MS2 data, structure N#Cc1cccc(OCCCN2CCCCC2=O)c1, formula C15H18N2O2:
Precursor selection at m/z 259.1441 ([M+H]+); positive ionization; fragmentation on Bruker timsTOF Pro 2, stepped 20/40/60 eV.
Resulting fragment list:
140.1072 <999>; 84.0803 <730>; 112.0757 <507>; 259.1445 <372>; 112.1121 <42>; 82.0645 <27>; 70.0648 <24>; 102.0337 <23>
Ion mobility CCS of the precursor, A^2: 165.0
